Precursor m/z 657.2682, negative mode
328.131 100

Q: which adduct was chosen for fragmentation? [2M-H]-. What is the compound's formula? C17H19N3O4. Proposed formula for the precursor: C34H37N6O8-. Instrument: Bruker timsTOF Pro 2. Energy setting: 20 eV. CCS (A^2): 265.1.
